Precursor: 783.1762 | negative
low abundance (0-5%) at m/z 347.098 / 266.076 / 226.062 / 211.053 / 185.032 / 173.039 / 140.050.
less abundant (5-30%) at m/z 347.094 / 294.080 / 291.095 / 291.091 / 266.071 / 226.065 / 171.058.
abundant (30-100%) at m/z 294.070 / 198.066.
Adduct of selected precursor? [2M-H]-
So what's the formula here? C20H13FN4O4
Exercise: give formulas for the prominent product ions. 140.050 C10H6N-
Can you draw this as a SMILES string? n12nc(-c3ccc(F)cc3)c(=O)nc1-c1ccccc1N1C(=O)CCC12C(=O)O
Which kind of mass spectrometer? Bruker timsTOF Pro 2
Which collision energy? 60 eV
Collision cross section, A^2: 267.4
